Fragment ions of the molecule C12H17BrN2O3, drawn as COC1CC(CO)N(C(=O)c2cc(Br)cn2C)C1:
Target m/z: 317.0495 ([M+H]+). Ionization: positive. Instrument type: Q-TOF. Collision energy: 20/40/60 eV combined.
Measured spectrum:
{78.035, 36} [C5H4N+]  {79.043, 63} [C5H5N+]  {82.066, 27} [C5H8N+]  {114.092, 177} [C6H12NO+]
{130.950, 87}  {157.961, 171} [C5H5BrN+]  {158.082, 55} [C7H12NO3+]  {185.956, 999} [C6H5BrNO+]
{299.040, 43} [C12H16BrN2O2+]  {317.050, 168} [C12H18BrN2O3+]
CCS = 163.1
